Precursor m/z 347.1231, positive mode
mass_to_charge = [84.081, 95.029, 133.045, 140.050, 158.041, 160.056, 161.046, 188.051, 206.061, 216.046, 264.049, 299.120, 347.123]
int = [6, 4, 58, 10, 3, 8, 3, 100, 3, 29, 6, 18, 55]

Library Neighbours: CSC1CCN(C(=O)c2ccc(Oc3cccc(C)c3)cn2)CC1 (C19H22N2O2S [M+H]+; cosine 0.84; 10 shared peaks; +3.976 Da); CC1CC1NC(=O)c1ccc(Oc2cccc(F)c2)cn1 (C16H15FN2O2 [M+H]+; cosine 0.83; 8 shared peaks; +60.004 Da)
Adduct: [M+H]+
Neutral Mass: 346.1151
Candidate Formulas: C20H23ClOS (0.0 ppm), C11H19FN8S2 (0.0 ppm), C18H19FN2O2S (+2.0 ppm), C11H19F4N4O2P (-6.8 ppm); 91 CHNOPSFCl formulas within 10 ppm
Formula: C18H19FN2O2S
Fragments: 299.120 C17H16FN2O2+; 216.046 C12H7FNO2+; 188.051 C11H7FNO+; 160.056 C10H7FN+; 140.050 C10H6N+; 95.029 C6H4F+; 84.081 C5H10N+
Smiles: CSC1CCN(C(=O)c2ccc(Oc3cccc(F)c3)cn2)CC1
Instrument: Bruker timsTOF Pro 2
Collision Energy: 20/40/60 eV combined
Ccs: 185.4
